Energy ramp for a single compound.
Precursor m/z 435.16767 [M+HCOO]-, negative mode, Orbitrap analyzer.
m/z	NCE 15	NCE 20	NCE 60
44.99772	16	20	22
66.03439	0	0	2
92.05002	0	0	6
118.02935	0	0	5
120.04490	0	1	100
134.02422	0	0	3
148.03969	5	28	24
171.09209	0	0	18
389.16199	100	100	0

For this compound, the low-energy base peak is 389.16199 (C22H21N4O3-) and the high-energy base peak is 120.04490 (C7H6NO-).
Q: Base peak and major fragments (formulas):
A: 389.16199 C22H21N4O3-, 171.09209 C11H11N2-, 148.03969 C8H6NO2-, 120.04490 C7H6NO-
Q: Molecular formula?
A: C22H22N4O3
Q: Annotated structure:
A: Cc1nn(CCNC(=O)Cn2c(=O)oc3ccccc32)c(C)c1-c1ccccc1
